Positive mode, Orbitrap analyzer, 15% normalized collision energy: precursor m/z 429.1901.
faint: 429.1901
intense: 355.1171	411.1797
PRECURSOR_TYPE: [M+H]+. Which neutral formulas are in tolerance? C24H28O7 (-1.6 ppm), C25H32O2S2 (-3.6 ppm), C13H29F4N4O5P (+3.9 ppm), C19H30FN4O2PS (+4.0 ppm), C25H24N4O3 (-4.7 ppm); 81 CHNOPSFCl formulas within 5 ppm. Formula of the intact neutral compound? C24H28O7. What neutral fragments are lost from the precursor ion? H2O (water) to 411.1797. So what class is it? Benzopyrans. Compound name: Cratoxylone. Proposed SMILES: COc1c(O)cc2oc3cc(O)c(CCC(C)(C)O)c(O)c3c(=O)c2c1CC=C(C)C. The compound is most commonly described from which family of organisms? Clusiaceae.
